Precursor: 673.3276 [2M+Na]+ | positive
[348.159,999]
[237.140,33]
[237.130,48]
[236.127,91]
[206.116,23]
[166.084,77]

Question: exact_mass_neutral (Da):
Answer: 325.1689
Question: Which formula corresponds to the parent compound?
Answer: C17H24FNO4
Question: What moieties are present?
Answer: amide, alcohol, methoxy, benzene ring, piperidine, aryl fluoride
Question: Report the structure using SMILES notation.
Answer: C(OC)C1(O)CCN(C(=O)C(C)(C)Oc2ccc(F)cc2)CC1
Question: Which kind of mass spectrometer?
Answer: Bruker timsTOF Pro 2
Question: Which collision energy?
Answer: 20/40/60 eV combined
Question: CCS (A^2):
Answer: 262.8
